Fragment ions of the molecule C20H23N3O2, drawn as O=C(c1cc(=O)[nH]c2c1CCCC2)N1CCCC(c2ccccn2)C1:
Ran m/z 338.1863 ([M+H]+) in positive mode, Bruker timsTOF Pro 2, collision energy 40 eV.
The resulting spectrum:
{120.082, 20}, {130.066, 7}, {146.098, 10}, {148.077, 33}, {161.108, 2}, {163.124, 2}, {176.071, 100}, {338.187, 14}
